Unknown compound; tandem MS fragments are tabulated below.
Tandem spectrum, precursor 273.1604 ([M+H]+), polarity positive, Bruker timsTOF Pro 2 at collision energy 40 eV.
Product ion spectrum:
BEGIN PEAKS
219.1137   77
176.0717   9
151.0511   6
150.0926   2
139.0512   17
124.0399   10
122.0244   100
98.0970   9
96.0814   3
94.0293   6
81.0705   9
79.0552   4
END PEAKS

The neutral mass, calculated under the [M+H]+ assumption, is 273.1604 - 1.0073 = 272.1531 Da.
For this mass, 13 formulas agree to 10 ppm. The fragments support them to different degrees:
C8H22ClFN6O +1.3 ppm, 49%
C7H22FN6O2P +2.0 ppm, 38%
C16H20N2O2 +2.4 ppm, 100%
C11H21ClN6 +5.5 ppm, 44%
C11H20F4N2O +7.2 ppm, 34%
Fragment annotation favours C16H20N2O2, with a +2.4 ppm error and RDBE of 8.
Product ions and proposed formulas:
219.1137 C12H15N2O2+, loss of C4H6
176.0717 C10H10NO2+, loss of C6H11N
151.0511 C7H7N2O2+, loss of C9H14
124.0399 C6H6NO2+, loss of C10H15N
122.0244 C6H4NO2+, loss of C10H17N
98.0970 C6H12N+, loss of C10H9NO2
94.0293 C5H4NO+, loss of C11H17NO
81.0705 C6H9+, loss of C10H12N2O2
79.0552 C6H7+, loss of C10H14N2O2
Likely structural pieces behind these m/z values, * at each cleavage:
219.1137 *Oc1ccc(C(=O)N2CC3CCC2C3)cn1
176.0717 *C(=O)c1ccc(OCC2CC2)nc1
124.0399 *Oc1ccc(C(*)=O)cn1
122.0244 *Oc1ccc(C(*)=O)cn1
Pretty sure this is O=C(c1ccc(OCC2CC2)nc1)N1CC2CCC1C2 - formula checks out as C16H20N2O2.
